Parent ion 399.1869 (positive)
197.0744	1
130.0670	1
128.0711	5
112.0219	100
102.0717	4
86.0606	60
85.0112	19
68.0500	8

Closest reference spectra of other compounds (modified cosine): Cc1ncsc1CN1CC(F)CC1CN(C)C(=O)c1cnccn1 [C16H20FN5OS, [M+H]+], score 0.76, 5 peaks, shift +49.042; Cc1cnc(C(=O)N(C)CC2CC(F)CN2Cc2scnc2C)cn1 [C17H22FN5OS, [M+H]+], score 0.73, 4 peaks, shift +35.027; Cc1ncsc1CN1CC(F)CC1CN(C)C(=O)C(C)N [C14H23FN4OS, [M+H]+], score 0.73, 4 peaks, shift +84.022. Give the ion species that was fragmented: [M+H]+. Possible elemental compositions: C18H27FN4O3S (+2.1 ppm), C17H32ClFN2O3S (-2.5 ppm), C13H30N6O4S2 (+6.6 ppm), C18H32F2O3S2 (+8.9 ppm); 102 CHNOPSFCl formulas within 10 ppm. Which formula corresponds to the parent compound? C18H27FN4O3S. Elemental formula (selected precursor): C18H28FN4O3S+. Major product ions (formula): 128.0711 C6H10NO2+; 112.0219 C5H6NS+; 102.0717 C5H9FN+; 86.0606 C4H8NO+; 68.0500 C4H6N+. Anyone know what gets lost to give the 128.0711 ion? C12H18FN3OS. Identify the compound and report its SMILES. CC(=O)N1CC(O)CC1C(=O)N(C)CC1CC(F)CN1Cc1scnc1C. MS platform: Bruker timsTOF Pro 2. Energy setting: 60 eV. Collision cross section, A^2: 188.1.
